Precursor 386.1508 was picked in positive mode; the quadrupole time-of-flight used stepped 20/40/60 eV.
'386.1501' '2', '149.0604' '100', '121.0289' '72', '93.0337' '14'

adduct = [M+H]+
formula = C23H19N3O3
precursor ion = C23H20N3O3+
fragments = 149.0604 C9H9O2+, 121.0289 C7H5O2+, 93.0337 C6H5O+
smiles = CCOc1ccccc1C(=O)Nc1ccccc1-c1nc2ccccc2nc1O
